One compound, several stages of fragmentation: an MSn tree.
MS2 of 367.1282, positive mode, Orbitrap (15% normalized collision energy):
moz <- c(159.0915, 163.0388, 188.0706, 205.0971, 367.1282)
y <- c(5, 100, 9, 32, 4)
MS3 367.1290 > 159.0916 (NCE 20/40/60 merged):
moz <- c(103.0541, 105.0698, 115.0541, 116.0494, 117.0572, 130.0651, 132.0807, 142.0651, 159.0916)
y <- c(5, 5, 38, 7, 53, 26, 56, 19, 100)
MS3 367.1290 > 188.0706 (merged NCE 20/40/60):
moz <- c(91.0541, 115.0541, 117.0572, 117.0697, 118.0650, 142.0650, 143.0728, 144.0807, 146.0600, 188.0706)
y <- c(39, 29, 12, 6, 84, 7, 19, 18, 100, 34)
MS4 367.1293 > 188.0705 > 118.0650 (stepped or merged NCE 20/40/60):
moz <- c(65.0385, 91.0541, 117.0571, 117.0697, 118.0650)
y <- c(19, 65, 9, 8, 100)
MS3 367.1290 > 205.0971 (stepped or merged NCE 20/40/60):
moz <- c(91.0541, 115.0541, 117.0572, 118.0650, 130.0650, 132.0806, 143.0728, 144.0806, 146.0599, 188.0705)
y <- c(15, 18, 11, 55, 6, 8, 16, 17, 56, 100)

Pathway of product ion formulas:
C20H19N2O5+ -(C10H8O5)-> C10H11N2+
C20H19N2O5+ -(C9H9NO3)-> C11H10NO2+ -(C3H2O2)-> C8H8N+
C20H19N2O5+ -(C9H6O3)-> C11H13N2O2+
1. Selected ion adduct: [M+H]+
2. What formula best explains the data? C20H18N2O5
3. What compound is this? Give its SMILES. O=C(C=Cc1ccc(O)c(O)c1)NC(Cc1c[nH]c2ccccc12)C(=O)O
4. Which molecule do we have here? N-Caffeoyltryptophan
5. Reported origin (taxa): Coffea canephora
